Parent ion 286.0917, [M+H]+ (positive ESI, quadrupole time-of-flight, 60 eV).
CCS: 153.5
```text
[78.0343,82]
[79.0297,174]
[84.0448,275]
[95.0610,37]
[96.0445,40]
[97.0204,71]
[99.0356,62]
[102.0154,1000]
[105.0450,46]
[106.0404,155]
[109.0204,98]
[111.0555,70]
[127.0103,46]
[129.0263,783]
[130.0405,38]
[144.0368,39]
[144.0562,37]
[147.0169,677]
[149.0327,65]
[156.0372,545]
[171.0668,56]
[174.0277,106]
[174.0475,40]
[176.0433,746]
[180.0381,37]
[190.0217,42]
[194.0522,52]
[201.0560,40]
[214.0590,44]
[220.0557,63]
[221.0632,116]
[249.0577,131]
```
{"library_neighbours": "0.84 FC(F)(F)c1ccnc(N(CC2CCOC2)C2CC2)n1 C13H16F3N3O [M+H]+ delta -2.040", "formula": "C11H10F3N5O", "fragments": "249.0577 C11H7F2N4O+; 176.0433 C6H5F3N3+; 174.0277 C6H3F3N3+; 156.0372 C6H4F2N3+; 147.0169 C5H2F3N2+; 129.0263 C5H3F2N2+; 111.0555 C5H7N2O+; 106.0404 C5H4N3+", "smiles": "Cc1cc(=O)[nH]c(CNc2nccc(C(F)(F)F)n2)n1"}
